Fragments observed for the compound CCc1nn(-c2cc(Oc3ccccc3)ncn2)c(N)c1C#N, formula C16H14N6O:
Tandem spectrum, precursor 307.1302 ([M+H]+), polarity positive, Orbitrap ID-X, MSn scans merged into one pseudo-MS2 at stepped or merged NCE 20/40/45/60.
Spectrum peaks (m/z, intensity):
large (over 30%):
307.1302 [C16H15N6O+]
medium (5 to 30%):
137.0819 [C6H9N4+] / 104.0491 / 51.0228 / 77.0384 [C6H5+] / 95.0489 [C6H7O+] / 171.0551 [C10H7N2O+] / 109.0506 [C4H5N4+] / 105.0444 [C6H5N2+] / 262.0720 [C14H8N5O+]
small (up to 5%):
188.0815 / 87.0437 / 116.0492 / 121.0755 / 68.0127 / 144.0439 / 55.0290 / 187.0608 [C9H7N4O+] / 204.0874 [C9H10N5O+] / 89.0384
